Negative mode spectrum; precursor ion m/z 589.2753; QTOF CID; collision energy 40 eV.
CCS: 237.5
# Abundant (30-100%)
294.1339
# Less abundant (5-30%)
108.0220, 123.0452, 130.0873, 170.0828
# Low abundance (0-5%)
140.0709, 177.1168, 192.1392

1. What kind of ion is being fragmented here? [2M-H]-
2. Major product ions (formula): 294.1339 C15H20NO5-, 170.0828 C8H12NO3-, 130.0873 C6H12NO2-
3. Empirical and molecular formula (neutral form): C15H21NO5
4. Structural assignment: COc1ccc(OCC(=O)NC(CC(C)C)C(=O)O)cc1
